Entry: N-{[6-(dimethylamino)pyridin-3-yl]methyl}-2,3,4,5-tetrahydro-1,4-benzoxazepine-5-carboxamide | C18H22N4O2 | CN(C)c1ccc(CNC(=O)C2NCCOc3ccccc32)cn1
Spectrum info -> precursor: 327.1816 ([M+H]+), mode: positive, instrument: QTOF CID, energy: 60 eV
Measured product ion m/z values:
[
- 85.028:11
- 94.064:40
- 106.065:89
- 121.075:61
- 136.085:100
]
Collision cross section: 248.6
